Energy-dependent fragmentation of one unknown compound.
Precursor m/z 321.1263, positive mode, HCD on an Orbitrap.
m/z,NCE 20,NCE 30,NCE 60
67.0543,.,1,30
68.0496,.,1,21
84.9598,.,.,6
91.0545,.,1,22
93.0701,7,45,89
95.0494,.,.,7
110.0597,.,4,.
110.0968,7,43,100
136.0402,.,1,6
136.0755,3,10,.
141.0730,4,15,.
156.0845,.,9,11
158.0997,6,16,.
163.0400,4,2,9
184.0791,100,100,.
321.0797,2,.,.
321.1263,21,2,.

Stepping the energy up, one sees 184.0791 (C9H14NOS+) lose its lead to 110.0968 (C7H12N+).
ADDUCT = [M+H]+
FORMULA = C16H20N2O3S
SMILES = CSC1CC2CCC(C1)N2C(=O)Nc1ccc2c(c1)OCO2
